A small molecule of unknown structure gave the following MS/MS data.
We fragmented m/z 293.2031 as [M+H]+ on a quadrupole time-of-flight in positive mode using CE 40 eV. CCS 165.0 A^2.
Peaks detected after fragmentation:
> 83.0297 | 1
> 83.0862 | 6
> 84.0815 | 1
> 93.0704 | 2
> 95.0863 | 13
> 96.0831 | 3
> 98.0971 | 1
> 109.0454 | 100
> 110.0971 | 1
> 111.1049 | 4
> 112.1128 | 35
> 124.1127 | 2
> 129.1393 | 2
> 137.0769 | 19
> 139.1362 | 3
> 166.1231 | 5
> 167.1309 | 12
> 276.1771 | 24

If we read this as [M+H]+, the neutral should be 293.2031 - 1.0073 = 292.1958 Da.
Q: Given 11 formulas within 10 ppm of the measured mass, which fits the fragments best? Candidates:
C14H26F2N2O2 -1.4 ppm, 35%
C17H25FN2O +2.5 ppm, 99%
C12H28N4O2S +8.6 ppm, 35%
C14H29FN2OS -9.0 ppm, 35%
Of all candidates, C17H25FN2O explains the product ions best (+2.5 ppm, RDBE 6).
Diagnostic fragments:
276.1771 C17H23FNO+, loss of ammonia (H3N)
167.1309 C10H17NO+, loss of C7H9FN
137.0769 C9H10F+, loss of C8H16N2O
112.1128 C7H14N+, loss of C10H12FNO
109.0454 C7H6F+, loss of C10H20N2O; fluorobenzyl
95.0863 C7H11+, loss of C10H15FN2O
83.0862 C6H11+, loss of C11H15FN2O
Result: 1-[2-(aminomethyl)-3-methylpiperidin-1-yl]-3-(4-fluorophenyl)-2-methylpropan-1-one | C17H25FN2O | CC(Cc1ccc(F)cc1)C(=O)N1CCCC(C)C1CN
